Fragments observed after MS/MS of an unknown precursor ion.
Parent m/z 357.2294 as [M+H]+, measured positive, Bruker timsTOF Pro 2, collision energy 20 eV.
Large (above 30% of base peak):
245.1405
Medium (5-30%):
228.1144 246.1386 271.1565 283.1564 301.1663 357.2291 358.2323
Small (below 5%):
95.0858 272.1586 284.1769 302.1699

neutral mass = 356.2212
precursor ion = C20H29N4O2+
fragments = 301.1663 C16H21N4O2+, 271.1565 C15H19N4O+, 245.1405 C13H17N4O+
formula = C20H28N4O2
rdbe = 9
groups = amide, benzene ring
name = N-(2,2-dimethyloxan-4-yl)-5-methyl-1-[2-(propan-2-yl)phenyl]-1H-1,2,4-triazole-3-carboxamide
smiles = Cc1nc(C(=O)NC2CCOC(C)(C)C2)nn1-c1ccccc1C(C)C
